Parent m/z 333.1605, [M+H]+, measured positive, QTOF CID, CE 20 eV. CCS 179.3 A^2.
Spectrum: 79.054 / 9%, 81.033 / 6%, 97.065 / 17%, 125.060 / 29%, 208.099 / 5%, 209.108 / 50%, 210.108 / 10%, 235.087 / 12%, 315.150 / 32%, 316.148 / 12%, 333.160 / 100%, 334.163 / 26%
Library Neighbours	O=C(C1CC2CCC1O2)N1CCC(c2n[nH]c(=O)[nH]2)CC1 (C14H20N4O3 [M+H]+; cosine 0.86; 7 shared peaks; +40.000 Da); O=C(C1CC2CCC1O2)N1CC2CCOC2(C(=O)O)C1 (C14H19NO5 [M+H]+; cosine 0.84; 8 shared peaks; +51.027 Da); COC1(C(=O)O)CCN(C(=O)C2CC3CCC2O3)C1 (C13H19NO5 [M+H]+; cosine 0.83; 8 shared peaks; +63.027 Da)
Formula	C21H20N2O2
Smiles	c1ccc2c(NC(=O)C3CC4CCC3O4)c(-c3ccccc3)[nH]c2c1
